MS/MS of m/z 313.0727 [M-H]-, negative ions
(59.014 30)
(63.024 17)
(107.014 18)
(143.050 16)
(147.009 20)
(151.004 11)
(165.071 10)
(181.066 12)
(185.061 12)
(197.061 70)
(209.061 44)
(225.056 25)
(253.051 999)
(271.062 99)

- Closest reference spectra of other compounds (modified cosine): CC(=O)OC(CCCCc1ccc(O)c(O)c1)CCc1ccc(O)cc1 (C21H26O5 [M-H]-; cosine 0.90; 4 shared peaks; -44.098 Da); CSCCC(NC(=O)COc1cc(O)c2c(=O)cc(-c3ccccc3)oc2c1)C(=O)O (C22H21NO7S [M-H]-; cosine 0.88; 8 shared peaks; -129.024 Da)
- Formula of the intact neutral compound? C17H14O6
- Can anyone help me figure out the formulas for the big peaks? 271.062 C15H11O5-; 253.051 C15H9O4-; 209.061 C14H9O2-; 197.061 C13H9O2-; 59.014 C2H3O2-
- Characteristic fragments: 59.014 = acetate or sugar cross-ring ion
- Compound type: Phenylpropanoids and polyketides / Flavonoids
- SMILES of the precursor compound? CC(=O)OC1C(=O)c2c(O)cc(O)cc2OC1c1ccccc1
- Known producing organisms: Populus yunnanensis, Populus tristis, among others
- Instrument: Orbitrap ID-X
- Collision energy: 45% (normalized)
